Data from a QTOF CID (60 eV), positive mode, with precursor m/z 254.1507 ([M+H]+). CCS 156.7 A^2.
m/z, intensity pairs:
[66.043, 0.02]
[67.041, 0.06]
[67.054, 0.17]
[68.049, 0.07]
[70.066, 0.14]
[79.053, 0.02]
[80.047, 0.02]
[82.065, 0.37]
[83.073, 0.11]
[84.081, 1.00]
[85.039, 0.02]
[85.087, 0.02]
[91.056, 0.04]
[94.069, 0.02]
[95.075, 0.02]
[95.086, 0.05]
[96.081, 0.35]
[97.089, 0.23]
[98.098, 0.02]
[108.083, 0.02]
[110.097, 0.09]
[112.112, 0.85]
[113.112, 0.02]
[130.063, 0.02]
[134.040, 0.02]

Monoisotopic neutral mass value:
253.1426
PRECURSOR_FORMULA:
C12H20N3O3+
Which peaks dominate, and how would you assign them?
112.112 C7H14N+; 84.081 C5H10N+; 82.065 C5H8N+
m/z 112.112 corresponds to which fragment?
C7H14N+
For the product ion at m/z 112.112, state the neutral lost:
C5H6N2O3
Any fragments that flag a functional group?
84.081 = tetrahydropyridinium (piperidine type)
From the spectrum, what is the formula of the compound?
C12H19N3O3
Rings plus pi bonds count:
5
Groups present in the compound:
alcohol; urea; piperidine
What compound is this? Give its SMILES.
Cc1nocc1NC(=O)N1CCCCC1C(C)O
